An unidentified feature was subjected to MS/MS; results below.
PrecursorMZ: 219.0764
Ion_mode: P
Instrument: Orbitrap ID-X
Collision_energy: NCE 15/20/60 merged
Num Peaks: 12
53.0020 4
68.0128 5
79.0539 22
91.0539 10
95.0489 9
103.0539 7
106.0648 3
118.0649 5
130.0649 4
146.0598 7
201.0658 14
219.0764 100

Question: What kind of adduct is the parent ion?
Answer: [M+H]+
Question: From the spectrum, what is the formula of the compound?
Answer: C11H10N2O3
Question: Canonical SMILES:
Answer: Cc1ccc(-n2[nH]c(C(=O)O)cc2=O)cc1
